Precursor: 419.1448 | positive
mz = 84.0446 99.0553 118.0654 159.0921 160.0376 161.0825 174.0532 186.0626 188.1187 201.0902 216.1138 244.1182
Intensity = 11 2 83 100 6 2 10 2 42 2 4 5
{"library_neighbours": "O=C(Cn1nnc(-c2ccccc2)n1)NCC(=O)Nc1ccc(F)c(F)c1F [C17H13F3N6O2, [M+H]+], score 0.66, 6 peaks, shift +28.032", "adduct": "[M+H]+", "candidate_formulas": "C12H23F5N2O8 (+0.2 ppm), C19H17F3N6O2 (+2.4 ppm), C14H24F2N2O10 (-5.7 ppm), C23H24ClFO4 (+6.7 ppm), C13H22F4N6O3S (-8.4 ppm); 205 CHNOPSFCl formulas within 10 ppm", "formula": "C19H17F3N6O2", "precursor_ion": "C19H18F3N6O2+", "smiles": "Cc1ccc(-c2nnn(C(C)C(=O)NCC(=O)Nc3ccc(F)c(F)c3F)n2)cc1", "instrument": "Bruker timsTOF Pro 2", "collision_energy": "40 eV", "ccs": "199.4"}
